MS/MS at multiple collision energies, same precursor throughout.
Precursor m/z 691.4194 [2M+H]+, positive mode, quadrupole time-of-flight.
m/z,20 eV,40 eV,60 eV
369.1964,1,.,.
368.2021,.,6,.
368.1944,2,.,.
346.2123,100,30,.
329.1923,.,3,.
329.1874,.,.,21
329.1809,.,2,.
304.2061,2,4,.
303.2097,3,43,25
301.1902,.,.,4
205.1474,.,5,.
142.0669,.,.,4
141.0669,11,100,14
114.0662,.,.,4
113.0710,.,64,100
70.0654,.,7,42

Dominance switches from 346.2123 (C19H28N3O3+) to 113.0710 (C5H9N2O+) across the collision energy range.
Q: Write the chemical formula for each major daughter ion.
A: 346.2123 C19H28N3O3+, 329.1874 C19H25N2O3+, 141.0669 C6H9N2O2+, 113.0710 C5H9N2O+, 70.0654 C4H8N+
Q: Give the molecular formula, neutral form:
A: C19H27N3O3
Q: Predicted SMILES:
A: NC(=O)N1CCCC1C(=O)Nc1ccc(OCC2CCCCC2)cc1
